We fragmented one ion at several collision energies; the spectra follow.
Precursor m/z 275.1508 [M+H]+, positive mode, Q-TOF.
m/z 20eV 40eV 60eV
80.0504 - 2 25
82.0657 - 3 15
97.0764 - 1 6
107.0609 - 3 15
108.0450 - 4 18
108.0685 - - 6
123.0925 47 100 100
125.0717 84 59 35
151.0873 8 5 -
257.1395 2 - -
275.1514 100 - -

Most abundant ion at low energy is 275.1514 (C14H19N4O2+); at high energy it is 123.0925 (C7H11N2+).
1. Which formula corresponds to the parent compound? C14H18N4O2
2. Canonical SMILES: Cc1ccc(O)c(NC(=O)C(C)c2c(C)n[nH]c2C)n1
